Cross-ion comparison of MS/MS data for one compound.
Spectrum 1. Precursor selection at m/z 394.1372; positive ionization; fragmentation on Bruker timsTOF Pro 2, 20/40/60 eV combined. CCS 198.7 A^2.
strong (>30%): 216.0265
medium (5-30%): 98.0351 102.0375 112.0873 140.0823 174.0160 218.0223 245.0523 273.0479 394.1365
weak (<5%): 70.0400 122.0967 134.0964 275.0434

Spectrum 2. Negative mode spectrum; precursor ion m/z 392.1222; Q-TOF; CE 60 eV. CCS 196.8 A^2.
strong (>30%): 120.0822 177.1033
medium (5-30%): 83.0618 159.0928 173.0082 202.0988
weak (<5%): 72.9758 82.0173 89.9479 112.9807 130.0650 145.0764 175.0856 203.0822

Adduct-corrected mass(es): 393.1299 from 394.1372 as [M+H]+, 393.1295 from 392.1222 as [M-H]-.
Question: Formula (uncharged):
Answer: C17H23N5O2S2
Question: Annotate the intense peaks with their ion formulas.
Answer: from the [M-H]- precursor, 177.1033 C10H13N2O-; 159.0928 C10H11N2-; 145.0764 C9H9N2-; 120.0822 C8H10N-; 72.9758 C2HOS-
Question: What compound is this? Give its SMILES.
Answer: C(C)(C)Nc1nnc(SCC(=O)NCC(=O)Nc2cccc(C)c2C)s1
Question: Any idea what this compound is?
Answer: N-{[(2,3-dimethylphenyl)carbamoyl]methyl}-2-({5-[(propan-2-yl)amino]-1,3,4-thiadiazol-2-yl}sulfanyl)acetamide
